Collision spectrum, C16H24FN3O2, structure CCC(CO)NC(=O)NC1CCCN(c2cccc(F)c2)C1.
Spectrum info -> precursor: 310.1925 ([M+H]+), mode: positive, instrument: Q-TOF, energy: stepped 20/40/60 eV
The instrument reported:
below 5%: 90.092 [C4H12NO+],124.056 [C7H7FN+]
5-30%: 95.029 [C6H4F+],122.040 [C7H5FN+],136.056 [C8H7FN+],148.056 [C9H7FN+],150.072 [C9H9FN+],176.087 [C11H11FN+],195.130 [C11H16FN2+],221.109 [C12H14FN2O+],310.193 [C16H25FN3O2+]
above 30% of base peak: 178.103 [C11H13FN+]
